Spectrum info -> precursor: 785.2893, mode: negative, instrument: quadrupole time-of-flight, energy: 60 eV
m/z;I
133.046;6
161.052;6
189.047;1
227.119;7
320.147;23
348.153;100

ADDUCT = [2M-H]-
FORMULA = C22H20FN3O3
PRECURSOR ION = C44H39F2N6O6-
FRAGMENTS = 161.052 C9H6FN2-
GROUPS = carboxylic acid, amide, benzene ring, piperidine, pyrazole, aryl fluoride
SMILES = O=C(c1c[nH]nc1-c1ccc(F)cc1)N1CCC(C(=O)O)(c2ccccc2)CC1
NAME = 1-[3-(4-fluorophenyl)-1H-pyrazole-4-carbonyl]-4-phenylpiperidine-4-carboxylic acid
